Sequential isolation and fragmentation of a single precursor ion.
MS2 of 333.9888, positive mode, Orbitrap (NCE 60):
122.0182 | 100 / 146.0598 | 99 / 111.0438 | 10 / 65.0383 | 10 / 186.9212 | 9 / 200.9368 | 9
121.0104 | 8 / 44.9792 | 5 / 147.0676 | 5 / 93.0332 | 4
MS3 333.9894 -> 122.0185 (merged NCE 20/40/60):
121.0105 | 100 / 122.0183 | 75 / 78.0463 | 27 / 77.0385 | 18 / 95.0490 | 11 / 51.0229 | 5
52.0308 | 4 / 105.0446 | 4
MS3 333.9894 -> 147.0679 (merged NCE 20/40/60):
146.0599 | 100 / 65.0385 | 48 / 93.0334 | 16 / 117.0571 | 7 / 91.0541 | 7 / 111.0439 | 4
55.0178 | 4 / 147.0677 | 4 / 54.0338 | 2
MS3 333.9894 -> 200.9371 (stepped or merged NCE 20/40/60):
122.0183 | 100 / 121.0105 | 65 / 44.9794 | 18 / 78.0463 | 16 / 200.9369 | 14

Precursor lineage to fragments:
C15H13BrNOS+ -(C8H7BrNO)-> C7H6S+
C15H13BrNOS+ -(C6H4BrS)-> C9H9NO+
C15H13BrNOS+ -(C8H7NO)-> C7H6BrS+
Q: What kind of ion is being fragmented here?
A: [M+H]+
Q: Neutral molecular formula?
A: C15H12BrNOS
Q: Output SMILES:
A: Brc1ccc(SCCc2nc3ccccc3o2)cc1
Q: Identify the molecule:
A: 2-{2-[(4-bromophenyl)sulfanyl]ethyl}-1,3-benzoxazole
